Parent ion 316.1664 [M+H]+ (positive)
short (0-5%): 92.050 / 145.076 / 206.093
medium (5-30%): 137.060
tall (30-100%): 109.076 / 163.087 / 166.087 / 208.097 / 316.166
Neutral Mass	315.1583
Formula	C17H21N3O3
Fragments	208.097 C11H14NO3+; 166.087 C9H12NO2+; 163.087 C9H11N2O+; 137.060 C8H9O2+; 109.076 C6H9N2+
Smiles	Cc1cccc(NC(=O)CCNC(=O)c2occc2C(C)C)n1
Instrument	Bruker timsTOF Pro 2
Collision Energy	20 eV
Ccs	176.3
